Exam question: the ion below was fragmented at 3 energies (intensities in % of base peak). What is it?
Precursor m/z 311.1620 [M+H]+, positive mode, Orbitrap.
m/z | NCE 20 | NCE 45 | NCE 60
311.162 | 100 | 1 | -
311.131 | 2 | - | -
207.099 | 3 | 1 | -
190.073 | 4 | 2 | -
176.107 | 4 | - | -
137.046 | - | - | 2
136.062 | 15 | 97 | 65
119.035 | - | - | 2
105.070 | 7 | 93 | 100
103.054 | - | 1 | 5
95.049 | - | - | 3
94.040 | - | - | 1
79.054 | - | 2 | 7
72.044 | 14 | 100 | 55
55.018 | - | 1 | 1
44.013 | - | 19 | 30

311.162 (C16H19N6O+) dominates at low energy and 105.070 (C8H9+) at high energy.
Formula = C16H18N6O
Smiles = CC(NC(=O)CCn1cnc2c(N)ncnc21)c1ccccc1
Name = 3-(6-amino-9H-purin-9-yl)-N-[(1S)-1-phenylethyl]propanamide
